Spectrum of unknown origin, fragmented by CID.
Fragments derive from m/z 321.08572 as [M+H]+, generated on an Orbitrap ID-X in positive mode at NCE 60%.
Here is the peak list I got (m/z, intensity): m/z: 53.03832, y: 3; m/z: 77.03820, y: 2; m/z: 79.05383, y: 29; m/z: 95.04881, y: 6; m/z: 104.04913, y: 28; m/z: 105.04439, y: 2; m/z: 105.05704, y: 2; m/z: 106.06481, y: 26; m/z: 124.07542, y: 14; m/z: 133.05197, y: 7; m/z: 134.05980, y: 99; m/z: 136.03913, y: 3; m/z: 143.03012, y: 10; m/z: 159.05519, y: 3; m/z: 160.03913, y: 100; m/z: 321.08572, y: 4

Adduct [M+H]+ -> M = 321.08572 - 1.0073 = 320.0784 Da
At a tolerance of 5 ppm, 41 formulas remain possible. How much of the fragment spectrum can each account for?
C13H12F4N2O3 +0.1 ppm, 100%
C13H21ClN2OS2 +0.2 ppm, 99%
C12H13N6O3P -0.7 ppm, 97%
C16H11F3N2O2 +3.7 ppm, 100%
C18H12N2O4 -3.9 ppm, 97%
Fragment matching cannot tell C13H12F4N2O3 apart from C16H11F3N2O2; the correct formula is C16H11F3N2O2 (+3.7 ppm, RDBE 11).
Main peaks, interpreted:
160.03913 C9H6NO2+, loss of C7H6F3N
134.05980 C8H8NO+, loss of C8H4F3NO
106.06481 C7H8N+, loss of C9H4F3NO2
104.04913 C7H6N+, loss of C9H6F3NO2
79.05383 C6H7+, loss of C10H5F3N2O2
Likely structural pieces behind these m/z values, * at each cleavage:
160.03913 *C(=O)c1cc2nc(C)ccc2o1
134.05980 *c1cc2nc(C)ccc2o1
79.05383 *c1ccc(*)cc1
These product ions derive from Cc1ccc2oc(C(=O)Nc3ccc(C(F)(F)F)cc3)cc2n1, molecular formula C16H11F3N2O2.
